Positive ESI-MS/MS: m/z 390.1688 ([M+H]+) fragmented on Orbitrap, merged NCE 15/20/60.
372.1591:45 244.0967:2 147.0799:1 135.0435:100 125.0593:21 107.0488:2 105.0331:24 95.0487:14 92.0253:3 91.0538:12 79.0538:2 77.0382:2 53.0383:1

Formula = C24H23NO4
Smiles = CCC(Oc1cccc(NC(=O)c2cccc(OC)c2)c1)C(=O)c1ccccc1
Name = N-[3-(1-benzoylpropoxy)phenyl]-3-methoxybenzamide
